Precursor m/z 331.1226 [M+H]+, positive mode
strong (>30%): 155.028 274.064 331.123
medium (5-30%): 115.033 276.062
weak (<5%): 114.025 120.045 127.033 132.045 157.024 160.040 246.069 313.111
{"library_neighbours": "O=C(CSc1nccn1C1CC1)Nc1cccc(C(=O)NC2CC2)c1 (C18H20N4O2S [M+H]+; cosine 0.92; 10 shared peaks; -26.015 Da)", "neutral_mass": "330.1150", "candidate_formulas": "C8H20ClFN8OS (0.0 ppm), C16H18N4O2S (+0.8 ppm), C13H19FN4O3S (-2.6 ppm), C11H13F3N8O (-3.4 ppm); 64 CHNOPSFCl formulas within 10 ppm", "formula": "C16H18N4O2S", "smiles": "Cn1ccnc1SCC(=O)Nc1cccc(C(=O)NC2CC2)c1", "instrument": "Bruker timsTOF Pro 2", "collision_energy": "20 eV", "ccs": "176.4"}
